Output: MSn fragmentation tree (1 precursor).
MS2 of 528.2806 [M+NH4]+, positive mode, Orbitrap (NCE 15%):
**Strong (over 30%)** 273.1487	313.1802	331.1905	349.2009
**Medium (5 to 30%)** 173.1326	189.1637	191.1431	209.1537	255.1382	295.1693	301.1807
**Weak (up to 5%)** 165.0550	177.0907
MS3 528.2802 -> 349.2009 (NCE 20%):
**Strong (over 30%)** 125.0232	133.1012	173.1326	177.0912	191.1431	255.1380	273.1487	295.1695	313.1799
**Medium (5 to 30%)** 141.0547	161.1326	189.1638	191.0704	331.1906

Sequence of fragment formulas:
C26H42NO10+ -(C6H13NO5)-> C20H29O5+
Formula: C26H38O10
Class: Terpene glycosides
Smiles: C1(O)C(OC2CCC3(C)C(C(=O)CC4=CCOC4=O)C(=C)CCC3C2(C)CO)OC(CO)C(O)C1O
